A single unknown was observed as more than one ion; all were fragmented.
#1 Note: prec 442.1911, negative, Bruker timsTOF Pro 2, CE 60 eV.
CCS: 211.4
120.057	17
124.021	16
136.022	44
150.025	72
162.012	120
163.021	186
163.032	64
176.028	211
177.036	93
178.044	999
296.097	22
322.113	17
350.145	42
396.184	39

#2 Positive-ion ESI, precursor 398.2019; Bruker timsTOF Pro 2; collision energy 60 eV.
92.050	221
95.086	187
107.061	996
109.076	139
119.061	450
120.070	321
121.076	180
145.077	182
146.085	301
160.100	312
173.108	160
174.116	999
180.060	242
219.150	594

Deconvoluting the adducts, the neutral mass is 397.1929 from 442.1911 as [M+HCOO]-, 397.1946 from 398.2019 as [M+H]+.
1. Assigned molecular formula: C21H27N5OS
2. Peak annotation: from the [M+H]+ precursor, 219.150 C13H19N2O+, 174.116 C11H14N2+, 120.070 C7H8N2+, 119.061 C7H7N2+, 107.061 C6H7N2+
3. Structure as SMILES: CCc1cc2c(NCc3ccc(N4CCCCC4CCO)nc3)ncnc2s1
4. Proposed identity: 2-(1-{5-[({6-ethylthieno[2,3-d]pyrimidin-4-yl}amino)methyl]pyridin-2-yl}piperidin-2-yl)ethan-1-ol
